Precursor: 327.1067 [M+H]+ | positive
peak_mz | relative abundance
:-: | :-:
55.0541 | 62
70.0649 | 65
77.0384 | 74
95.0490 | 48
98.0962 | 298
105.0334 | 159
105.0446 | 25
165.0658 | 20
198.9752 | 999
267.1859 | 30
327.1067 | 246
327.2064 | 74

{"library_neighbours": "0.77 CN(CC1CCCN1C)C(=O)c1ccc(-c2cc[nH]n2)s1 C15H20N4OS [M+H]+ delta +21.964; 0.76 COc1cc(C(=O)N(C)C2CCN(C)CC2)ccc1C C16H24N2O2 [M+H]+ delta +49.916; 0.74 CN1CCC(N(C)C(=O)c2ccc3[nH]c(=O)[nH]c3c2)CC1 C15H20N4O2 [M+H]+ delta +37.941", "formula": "C15H23BrN2O", "rdbe": "5", "smiles": "COc1ccc(CN(C)C2CCN(C)CC2)cc1Br", "instrument": "Orbitrap ID-X", "collision_energy": "merged NCE 20/30/60"}
